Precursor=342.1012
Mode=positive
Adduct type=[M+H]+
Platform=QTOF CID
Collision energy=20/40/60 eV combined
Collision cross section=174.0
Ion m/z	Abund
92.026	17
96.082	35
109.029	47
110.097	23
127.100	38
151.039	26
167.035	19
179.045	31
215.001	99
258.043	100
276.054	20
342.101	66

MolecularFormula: C15H19NO6S
Molecular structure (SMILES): O=C(O)COc1ccc(S(=O)(=O)N2CCOCC3(CC3)C2)cc1
